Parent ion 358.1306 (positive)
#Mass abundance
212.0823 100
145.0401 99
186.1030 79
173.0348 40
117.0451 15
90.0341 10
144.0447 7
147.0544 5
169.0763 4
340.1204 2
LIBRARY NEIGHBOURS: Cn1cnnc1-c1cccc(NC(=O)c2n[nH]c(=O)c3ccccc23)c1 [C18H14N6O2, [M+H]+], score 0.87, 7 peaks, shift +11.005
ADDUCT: [M+H]+
NEUTRAL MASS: 357.1226
CANDIDATE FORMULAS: C20H15N5O2 (+2.1 ppm), C15H21FN3O4P (-5.7 ppm), C12H22F3N5S2 (-9.9 ppm); 71 CHNOPSFCl formulas within 10 ppm
FORMULA: C20H15N5O2
FRAGMENTS: 212.0823 C12H10N3O+, 186.1030 C11H12N3+, 173.0348 C9H5N2O2+, 145.0401 C8H5N2O+, 117.0451 C7H5N2+
SMILES: Cc1nccc(-c2cccc(NC(=O)c3n[nH]c(=O)c4ccccc34)c2)n1
INSTRUMENT: Bruker timsTOF Pro 2
COLLISION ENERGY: 40 eV
CCS: 196.3
